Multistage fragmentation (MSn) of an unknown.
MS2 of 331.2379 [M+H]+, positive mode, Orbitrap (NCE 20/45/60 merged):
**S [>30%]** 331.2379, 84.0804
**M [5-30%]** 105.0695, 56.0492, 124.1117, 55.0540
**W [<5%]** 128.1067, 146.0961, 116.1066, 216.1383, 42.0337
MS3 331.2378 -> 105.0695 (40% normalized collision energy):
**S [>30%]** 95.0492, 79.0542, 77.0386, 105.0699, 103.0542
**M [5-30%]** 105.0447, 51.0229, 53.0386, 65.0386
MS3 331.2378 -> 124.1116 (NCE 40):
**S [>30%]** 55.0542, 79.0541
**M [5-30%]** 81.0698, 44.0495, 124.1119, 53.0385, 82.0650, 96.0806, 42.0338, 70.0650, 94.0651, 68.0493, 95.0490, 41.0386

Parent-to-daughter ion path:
C20H31N2O2+ -(C12H22N2O2)-> C8H9+
C20H31N2O2+ -(C12H17NO2)-> C8H14N+
1. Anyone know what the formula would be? C20H30N2O2
2. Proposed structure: COC1CCN(C2CCN(C(=O)Cc3cccc(C)c3)CC2)CC1
